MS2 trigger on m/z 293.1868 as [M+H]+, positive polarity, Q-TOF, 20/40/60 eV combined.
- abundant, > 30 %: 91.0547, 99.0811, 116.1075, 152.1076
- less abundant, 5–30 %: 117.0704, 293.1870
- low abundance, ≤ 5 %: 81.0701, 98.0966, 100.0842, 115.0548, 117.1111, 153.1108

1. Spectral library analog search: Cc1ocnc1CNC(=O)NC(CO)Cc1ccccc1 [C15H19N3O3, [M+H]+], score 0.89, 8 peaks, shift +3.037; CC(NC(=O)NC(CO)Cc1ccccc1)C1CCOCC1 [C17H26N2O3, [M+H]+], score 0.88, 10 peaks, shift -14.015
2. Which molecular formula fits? C16H24N2O3
3. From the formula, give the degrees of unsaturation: 6
4. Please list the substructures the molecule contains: alcohol; urea; benzene ring
5. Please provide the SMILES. CC(NC(=O)NC(CO)Cc1ccccc1)C1CCCO1
